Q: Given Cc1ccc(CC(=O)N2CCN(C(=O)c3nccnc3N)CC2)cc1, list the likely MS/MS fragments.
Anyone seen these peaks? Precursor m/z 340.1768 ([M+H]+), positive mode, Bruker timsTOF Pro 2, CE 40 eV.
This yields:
<peaks>
87.092 ... 16 C4H11N2+,
94.040 ... 29 C4H4N3+,
105.070 ... 76 C8H9+,
121.051 ... 8 C5H5N4+,
122.035 ... 26 C5H4N3O+,
165.078 ... 100 C7H9N4O+,
190.109 ... 6 C9H12N5+,
208.120 ... 11 C9H14N5O+
</peaks>
Ion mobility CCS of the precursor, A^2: 171.4
